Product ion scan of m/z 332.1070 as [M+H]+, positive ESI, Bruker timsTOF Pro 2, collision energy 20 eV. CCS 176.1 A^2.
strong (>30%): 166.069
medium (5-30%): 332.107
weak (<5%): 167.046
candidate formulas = C16H17N3O3S (+2.0 ppm), C13H15F2N3O5 (+5.3 ppm), C10H20Cl2FN5O2 (+5.8 ppm), C18H18ClNO3 (+6.7 ppm); 67 CHNOPSFCl formulas within 10 ppm
formula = C16H17N3O3S
precursor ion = C16H18N3O3S+
fragments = 166.069 C9H12NS+
smiles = Cc1csc(C2(NC(=O)c3cccc(C(=O)O)n3)CCCC2)n1
